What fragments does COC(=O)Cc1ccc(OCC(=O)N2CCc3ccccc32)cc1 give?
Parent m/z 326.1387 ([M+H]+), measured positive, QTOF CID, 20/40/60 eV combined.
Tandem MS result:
[91.0550=23|118.0662=100|119.0501=13|119.0736=55|132.0818=55|147.0451=16|161.0845=54|326.1395=33]
Ion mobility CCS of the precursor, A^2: 186.1
